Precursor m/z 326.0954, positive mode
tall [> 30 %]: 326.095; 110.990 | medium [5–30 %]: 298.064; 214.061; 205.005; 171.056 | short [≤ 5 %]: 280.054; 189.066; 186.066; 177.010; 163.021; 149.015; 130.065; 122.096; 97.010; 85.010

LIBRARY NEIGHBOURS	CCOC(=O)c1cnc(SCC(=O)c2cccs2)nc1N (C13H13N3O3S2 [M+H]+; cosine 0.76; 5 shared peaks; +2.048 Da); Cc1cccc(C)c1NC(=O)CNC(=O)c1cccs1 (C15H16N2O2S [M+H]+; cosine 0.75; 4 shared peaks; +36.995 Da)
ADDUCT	[M+H]+
FORMULA	C17H15N3O2S
NEUTRAL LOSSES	C2H4 (ethylene) to 298.064
RDBE	12
SMILES	CCOc1ccc(-c2cccc(NC(=O)c3cccs3)c2)nn1
INSTRUMENT	Orbitrap ID-X
COLLISION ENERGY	NCE 20/45/60 merged
